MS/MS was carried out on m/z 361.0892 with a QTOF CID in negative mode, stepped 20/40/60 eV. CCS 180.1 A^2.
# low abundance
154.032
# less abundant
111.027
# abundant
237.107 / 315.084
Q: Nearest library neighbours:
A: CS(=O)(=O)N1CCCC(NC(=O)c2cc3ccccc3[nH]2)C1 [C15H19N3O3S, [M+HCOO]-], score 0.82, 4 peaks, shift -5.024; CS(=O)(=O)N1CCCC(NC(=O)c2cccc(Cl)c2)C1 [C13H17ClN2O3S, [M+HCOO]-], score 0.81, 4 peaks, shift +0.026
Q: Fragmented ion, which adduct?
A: [M+HCOO]-
Q: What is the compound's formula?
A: C13H20N2O3S2
Q: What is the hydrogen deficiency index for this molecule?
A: 5
Q: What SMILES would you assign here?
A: CS(=O)(=O)N1CCCC1CNC(=O)CCc1ccsc1
